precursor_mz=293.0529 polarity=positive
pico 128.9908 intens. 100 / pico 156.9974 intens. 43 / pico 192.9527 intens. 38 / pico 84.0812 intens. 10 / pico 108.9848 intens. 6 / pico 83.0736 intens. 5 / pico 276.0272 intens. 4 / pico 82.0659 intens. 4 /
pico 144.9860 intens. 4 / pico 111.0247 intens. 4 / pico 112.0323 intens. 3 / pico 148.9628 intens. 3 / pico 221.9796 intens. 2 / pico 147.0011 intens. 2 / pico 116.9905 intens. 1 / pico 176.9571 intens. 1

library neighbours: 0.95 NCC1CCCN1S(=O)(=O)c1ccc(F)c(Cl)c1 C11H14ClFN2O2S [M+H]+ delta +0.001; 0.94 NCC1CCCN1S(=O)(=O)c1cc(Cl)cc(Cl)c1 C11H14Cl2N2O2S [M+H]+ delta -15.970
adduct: [M+H]+
neutral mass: 292.0449
candidate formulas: C11H14ClFN2O2S (+2.6 ppm), C9H10F6N2S (-4.3 ppm), C7H14ClFN2O7 (-5.9 ppm), C13H12ClF3O2 (-7.4 ppm), C14H10F2N2OS (-8.8 ppm); 68 CHNOPSFCl formulas within 10 ppm
formula: C11H14ClFN2O2S
fragments: 276.0272 C11H12ClFNO2S+; 192.9527 C6H3ClFO2S+; 128.9908 C6H3ClF+; 84.0812 C5H10N+; 83.0736 C5H9N+
neutral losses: H3N (ammonia) to 276.0272
groups: primary amine, sulfonamide, benzene ring, pyrrolidine, aryl fluoride, aryl chloride
smiles: NCC1CCCN1S(=O)(=O)c1cc(F)ccc1Cl
instrument: Bruker timsTOF Pro 2
collision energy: 40 eV
ccs: 160.9
